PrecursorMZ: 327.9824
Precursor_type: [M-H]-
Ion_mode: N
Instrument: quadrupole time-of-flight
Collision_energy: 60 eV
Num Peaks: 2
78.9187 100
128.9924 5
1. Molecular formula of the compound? C12H12BrNO5
2. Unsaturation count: 7
3. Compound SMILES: CN(CCC(=O)O)C(=O)c1cc2c(cc1Br)OCO2
4. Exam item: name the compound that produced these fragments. 3-[1-(6-bromo-1,3-dioxaindan-5-yl)-N-methylformamido]propanoic acid
